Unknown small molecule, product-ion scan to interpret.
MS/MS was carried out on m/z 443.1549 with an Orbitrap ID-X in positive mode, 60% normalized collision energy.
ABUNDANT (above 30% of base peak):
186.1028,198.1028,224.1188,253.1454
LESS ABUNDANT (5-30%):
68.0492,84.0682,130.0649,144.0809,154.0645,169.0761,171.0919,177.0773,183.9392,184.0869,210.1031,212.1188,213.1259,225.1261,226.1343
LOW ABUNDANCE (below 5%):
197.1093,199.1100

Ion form [M+H]+; neutral M computed as 443.1549 - 1.0073 = 442.1476.
126 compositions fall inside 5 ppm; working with C22H23FN4O3S (+0.3 ppm; RDBE 13).
Assign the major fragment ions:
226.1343 C14H16N3+, loss of C8H8FNO3S
212.1188 C13H14N3+, loss of C9H10FNO3S
210.1031 C13H12N3+, loss of C9H12FNO3S
198.1028 C12H12N3+, loss of C10H12FNO3S
186.1028 C11H12N3+, loss of C11H12FNO3S
171.0919 C11H11N2+, loss of C11H13FN2O3S
169.0761 C11H9N2+, loss of C11H15FN2O3S
Likely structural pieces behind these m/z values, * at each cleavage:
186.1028 *N(*)c1ccc(-c2ccccc2C)nn1
171.0919 *c1ccc(-c2ccccc2C)nn1
169.0761 *c1ccc(-c2ccccc2C)nn1
ID: COc1ccc(F)cc1S(=O)(=O)N1CCN(c2ccc(-c3ccccc3C)nn2)CC1  FORMULA: C22H23FN4O3S
